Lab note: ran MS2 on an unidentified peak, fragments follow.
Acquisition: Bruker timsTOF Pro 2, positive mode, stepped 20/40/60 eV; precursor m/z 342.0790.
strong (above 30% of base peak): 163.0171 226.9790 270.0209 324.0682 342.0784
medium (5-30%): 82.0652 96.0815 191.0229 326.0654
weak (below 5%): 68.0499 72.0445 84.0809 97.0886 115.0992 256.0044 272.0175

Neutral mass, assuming [M+H]+: 342.0790 - 1.0073 = 341.0717 Da.
Within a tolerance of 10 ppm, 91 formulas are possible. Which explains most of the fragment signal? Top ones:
C10H19N3O6S2 +0.6 ppm, 89%
C18H15NO4S -1.3 ppm, 96%
C12H16N5O3PS +1.7 ppm, 97%
C13H15F4NO3S +2.5 ppm, 96%
C11H12FN7O3S +3.2 ppm, 96%
Coverage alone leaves C13H15F4NO3S and C12H16N5O3PS tied. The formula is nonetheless C13H15F4NO3S (+2.5 ppm, RDBE 5).
Product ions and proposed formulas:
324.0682 C13H14F4NO2S+, loss of water (H2O)
270.0209 C9H8F4NO2S+, loss of C4H8O
226.9790 C7H3F4O2S+, loss of C6H13NO
163.0171 C7H3F4+, loss of C6H13NO3S
96.0815 C6H10N+, loss of C7H6F4O3S
84.0809 C5H10N+, loss of C8H6F4O3S; tetrahydropyridinium (piperidine type)
82.0652 C5H8N+, loss of C8H8F4O3S
The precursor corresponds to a C13H15F4NO3S species with structure O=S(=O)(c1ccc(F)c(C(F)(F)F)c1)N1CCCC(CO)C1.
